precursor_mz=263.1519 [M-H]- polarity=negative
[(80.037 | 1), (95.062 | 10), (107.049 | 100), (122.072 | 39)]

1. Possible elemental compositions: C13H20N4O2 (+2.1 ppm), C10H21FN4O3 (-2.2 ppm), C13H28OS2 (+3.9 ppm), C12H25ClN2O2 (-4.8 ppm); 7 CHNOPSFCl formulas within 10 ppm
2. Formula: C13H20N4O2
3. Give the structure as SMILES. CCc1ncc(NC(=O)NC2CCOC2(C)C)cn1
4. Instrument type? Bruker timsTOF Pro 2
5. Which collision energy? 60 eV
6. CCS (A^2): 169.6
